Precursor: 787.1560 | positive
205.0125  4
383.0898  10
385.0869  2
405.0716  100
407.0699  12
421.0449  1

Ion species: [2M+Na]+
Deduce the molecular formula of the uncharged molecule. C17H19FN2O3S2
Does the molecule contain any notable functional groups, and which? amide, sulfonamide, benzene ring, piperidine, thiophene, aryl fluoride
Which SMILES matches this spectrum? CS(=O)(=O)NC1CCCN(C(=O)c2ccc(-c3ccccc3F)s2)C1
Which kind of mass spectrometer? Bruker timsTOF Pro 2
Which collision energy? 40 eV
Collision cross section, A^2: 261.7
